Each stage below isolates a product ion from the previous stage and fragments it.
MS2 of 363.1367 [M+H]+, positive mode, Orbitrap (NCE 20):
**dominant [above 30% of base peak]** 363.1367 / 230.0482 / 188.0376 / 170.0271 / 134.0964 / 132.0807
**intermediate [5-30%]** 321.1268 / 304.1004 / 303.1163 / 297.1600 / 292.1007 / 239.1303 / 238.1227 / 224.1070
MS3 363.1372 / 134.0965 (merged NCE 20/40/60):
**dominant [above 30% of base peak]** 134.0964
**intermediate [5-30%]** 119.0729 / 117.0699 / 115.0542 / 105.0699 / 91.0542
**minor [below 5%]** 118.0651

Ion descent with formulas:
C18H23N2O4S+, minus C9H11NO4S gives C9H12N+
{"formula": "C18H22N2O4S", "smiles": "CC(=O)N1CC2(C1)C(C(=O)N1CCc3ccccc3C1)CCS2(=O)=O"}
